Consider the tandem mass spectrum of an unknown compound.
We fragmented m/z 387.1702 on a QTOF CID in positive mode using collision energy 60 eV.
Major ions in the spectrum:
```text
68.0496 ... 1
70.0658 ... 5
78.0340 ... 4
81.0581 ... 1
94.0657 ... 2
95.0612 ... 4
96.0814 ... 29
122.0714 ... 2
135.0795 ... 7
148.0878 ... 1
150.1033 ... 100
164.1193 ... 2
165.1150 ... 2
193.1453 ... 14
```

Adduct [M+H]+ -> M = 387.1702 - 1.0073 = 386.1629 Da
My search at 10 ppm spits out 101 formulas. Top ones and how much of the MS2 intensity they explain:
C16H23F5N2O3 +0.1 ppm, 100%
C24H22N2O3 -0.3 ppm, 100%
C19H23ClN6O +1.9 ppm, 100%
Fragments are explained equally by C19H23ClN6O and C24H22N2O3; identified formula C19H23ClN6O (+1.9 ppm, RDBE 11).
Working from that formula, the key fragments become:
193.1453 C10H17N4+, loss of C9H7ClN2O
150.1033 C8H12N3+, loss of C11H12ClN3O
96.0814 C6H10N+, loss of C13H14ClN5O
95.0612 C5H7N2+, loss of C14H17ClN4O
70.0658 C4H8N+, loss of C15H16ClN5O
Solution: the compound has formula C19H23ClN6O and SMILES CCc1nc(C2CCN(CCc3nc(-c4ccc(Cl)cc4)no3)CC2)n[nH]1.
